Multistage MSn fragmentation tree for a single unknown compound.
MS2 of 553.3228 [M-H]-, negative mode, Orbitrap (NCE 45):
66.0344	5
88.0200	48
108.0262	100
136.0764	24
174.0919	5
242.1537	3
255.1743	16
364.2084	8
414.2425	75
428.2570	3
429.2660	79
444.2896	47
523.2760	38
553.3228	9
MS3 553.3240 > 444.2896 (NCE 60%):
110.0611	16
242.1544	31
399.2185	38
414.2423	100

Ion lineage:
C33H43F2N2O3- -(C3H5F2NO)-> C30H38NO2-
1. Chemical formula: C33H44F2N2O3
2. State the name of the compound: Omaveloxolone
3. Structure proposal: CC1(C)CCC2(NC(=O)C(C)(F)F)CCC3(C)C(C(=O)C=C4C5(C)C=C(C#N)C(=O)C(C)(C)C5CCC43C)C2C1
